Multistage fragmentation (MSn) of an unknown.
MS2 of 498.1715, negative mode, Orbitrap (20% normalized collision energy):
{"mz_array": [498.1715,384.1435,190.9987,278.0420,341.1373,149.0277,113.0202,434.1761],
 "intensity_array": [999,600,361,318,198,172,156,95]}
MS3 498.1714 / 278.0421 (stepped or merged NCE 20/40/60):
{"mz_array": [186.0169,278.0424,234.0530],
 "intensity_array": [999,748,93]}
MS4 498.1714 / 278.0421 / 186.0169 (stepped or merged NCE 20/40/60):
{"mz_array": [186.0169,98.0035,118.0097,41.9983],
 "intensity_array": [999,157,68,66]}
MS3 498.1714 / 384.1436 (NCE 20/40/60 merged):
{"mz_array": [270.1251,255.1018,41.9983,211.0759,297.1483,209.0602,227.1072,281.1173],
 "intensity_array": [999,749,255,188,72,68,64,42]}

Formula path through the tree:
C27H26F2NO6-, minus C6H4F2 gives C21H22NO6-
{"adduct": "[M-H]-", "formula": "C27H27F2NO6", "smiles": "N(C(=O)c1c(F)cccc1F)C(Cc1ccc(-c2c(OC)cc(COCC)cc2OC)cc1)C(=O)O", "name": "Firategrast"}
